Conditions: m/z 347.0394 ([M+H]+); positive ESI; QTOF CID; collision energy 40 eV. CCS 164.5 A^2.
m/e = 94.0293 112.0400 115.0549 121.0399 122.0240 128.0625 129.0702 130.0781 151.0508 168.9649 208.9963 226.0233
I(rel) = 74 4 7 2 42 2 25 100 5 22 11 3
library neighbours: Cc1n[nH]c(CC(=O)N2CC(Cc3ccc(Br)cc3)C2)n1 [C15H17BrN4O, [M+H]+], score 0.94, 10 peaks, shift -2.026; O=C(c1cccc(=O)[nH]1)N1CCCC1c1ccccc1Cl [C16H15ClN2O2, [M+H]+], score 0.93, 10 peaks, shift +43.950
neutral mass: 346.0317
formula: C16H15BrN2O2
fragments: 130.0781 C10H10+, 122.0240 C6H4NO2+, 94.0293 C5H4NO+
groups: amide, benzene ring, pyridine, aryl bromide
smiles: O=C(c1ncccc1O)N1CC(Cc2ccc(Br)cc2)C1
